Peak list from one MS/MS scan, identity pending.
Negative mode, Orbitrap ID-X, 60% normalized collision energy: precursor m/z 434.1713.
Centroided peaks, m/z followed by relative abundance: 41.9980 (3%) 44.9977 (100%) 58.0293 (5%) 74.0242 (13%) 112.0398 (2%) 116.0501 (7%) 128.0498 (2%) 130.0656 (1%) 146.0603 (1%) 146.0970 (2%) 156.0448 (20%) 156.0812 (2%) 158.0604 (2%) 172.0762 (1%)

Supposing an [M+HCOO]- ion, M works out to 434.1713 - 44.9982 = 389.1731 Da.
Candidates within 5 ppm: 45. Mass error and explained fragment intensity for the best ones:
C18H24ClN7O 0.0 ppm, 100%
C17H24N7O2P +0.5 ppm, 100%
C23H23N3O3 -2.2 ppm, 100%
Result: C23H23N3O3 (-2.2 ppm, RDBE 14). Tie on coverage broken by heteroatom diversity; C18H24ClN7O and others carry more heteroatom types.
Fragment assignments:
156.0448 C10H6NO-, loss of C14H18N2O4
116.0501 C8H6N-, loss of C16H18N2O5
74.0242 C2H4NO2-, loss of C22H20N2O3
58.0293 C2H4NO-, loss of C22H20N2O4
41.9980 CNO-, loss of C23H24N2O4; cyanate
Fragmentation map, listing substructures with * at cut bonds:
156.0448 *C(=O)Cn1ccc2ccccc21
116.0501 *n1ccc2ccccc21
74.0242 *NC(=O)CO*
58.0293 *CC(=O)N*
Compound: O=C1COCC(CC2CN(C(=O)Cn3ccc4ccccc43)c3ccccc32)N1; Formula: C23H23N3O3
